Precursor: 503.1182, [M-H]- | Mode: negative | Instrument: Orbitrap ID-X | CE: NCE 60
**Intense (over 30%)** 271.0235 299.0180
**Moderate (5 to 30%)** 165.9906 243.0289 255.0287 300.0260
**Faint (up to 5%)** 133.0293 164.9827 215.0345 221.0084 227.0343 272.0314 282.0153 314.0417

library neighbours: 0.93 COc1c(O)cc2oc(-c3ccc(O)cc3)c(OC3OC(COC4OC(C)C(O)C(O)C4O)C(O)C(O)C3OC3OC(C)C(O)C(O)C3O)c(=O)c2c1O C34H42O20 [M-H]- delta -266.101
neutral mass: 504.1268
candidate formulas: C14H21F5N10OS2 (-1.3 ppm), C17H29O15P (+2.1 ppm), C24H24O12 (-2.6 ppm), C15H25N10O4PS2 (+3.1 ppm); 265 CHNOPSFCl formulas within 5 ppm
formula: C24H24O12
fragments: 300.0260 C15H8O7-; 299.0180 C15H7O7-; 271.0235 C14H7O6-
smiles: COc1cc(O)c2c(=O)c(OC3OC(C)C(O)C(O)C3O)c(-c3ccc(O)cc3)oc2c1OC(C)=O
